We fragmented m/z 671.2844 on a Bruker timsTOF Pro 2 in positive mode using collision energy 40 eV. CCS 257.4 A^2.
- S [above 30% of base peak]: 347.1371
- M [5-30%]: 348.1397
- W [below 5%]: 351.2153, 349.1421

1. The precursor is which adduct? [2M+Na]+
2. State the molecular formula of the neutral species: C19H20N2O3
3. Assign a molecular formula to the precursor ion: C38H40N4NaO6+
